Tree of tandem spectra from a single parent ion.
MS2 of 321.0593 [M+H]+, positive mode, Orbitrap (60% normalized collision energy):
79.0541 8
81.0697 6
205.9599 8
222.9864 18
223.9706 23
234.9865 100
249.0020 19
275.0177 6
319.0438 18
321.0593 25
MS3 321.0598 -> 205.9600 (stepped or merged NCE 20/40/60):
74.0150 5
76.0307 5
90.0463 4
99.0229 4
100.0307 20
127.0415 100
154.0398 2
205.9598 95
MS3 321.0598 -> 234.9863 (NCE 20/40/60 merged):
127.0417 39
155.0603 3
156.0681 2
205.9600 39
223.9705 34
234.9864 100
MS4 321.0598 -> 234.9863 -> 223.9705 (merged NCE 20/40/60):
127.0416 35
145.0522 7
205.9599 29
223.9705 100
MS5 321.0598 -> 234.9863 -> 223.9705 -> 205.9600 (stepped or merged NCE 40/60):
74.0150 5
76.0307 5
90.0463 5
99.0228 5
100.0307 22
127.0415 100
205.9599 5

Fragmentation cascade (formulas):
C15H18BrN2O+ -(C6H13NO)-> C9H5BrN+
C15H18BrN2O+ -(C5H10O)-> C10H8BrN2+
FORMULA: C15H17BrN2O
SMILES: OCC1CCN(c2ccc3ccc(Br)cc3n2)CC1
